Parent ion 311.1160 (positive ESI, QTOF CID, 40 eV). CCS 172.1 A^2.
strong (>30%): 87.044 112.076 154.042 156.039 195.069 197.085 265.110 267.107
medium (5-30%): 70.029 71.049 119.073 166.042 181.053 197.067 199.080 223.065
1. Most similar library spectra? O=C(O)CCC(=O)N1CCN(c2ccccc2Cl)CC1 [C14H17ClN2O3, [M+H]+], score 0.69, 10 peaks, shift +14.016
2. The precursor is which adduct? [M+H]+
3. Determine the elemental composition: C15H19ClN2O3
4. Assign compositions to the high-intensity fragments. 265.110 C14H18ClN2O+; 195.069 C10H12ClN2+; 154.042 C8H9ClN+
5. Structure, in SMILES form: C1CN(C(=O)CCCC(=O)O)CCN1c1ccccc1Cl
